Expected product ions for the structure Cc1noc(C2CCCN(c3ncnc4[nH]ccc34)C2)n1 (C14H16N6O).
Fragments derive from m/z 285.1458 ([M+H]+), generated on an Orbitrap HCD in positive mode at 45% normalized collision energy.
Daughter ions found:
42.0336 (0.10)[C2H4N+] 67.0539 (0.28)[C5H7+] 94.0647 (0.20) 136.0501 (1.00)[C6H6N3O+] 147.0660 (0.36)[C7H7N4+] 151.0861 (0.22)[C8H11N2O+] 161.0817 (0.20)[C8H9N4+] 173.0819 (0.74)[C9H9N4+] 201.1131 (0.94)[C11H13N4+] 211.0977 (0.21) 229.1081 (0.33) 285.1451 (0.17)[C14H17N6O+]
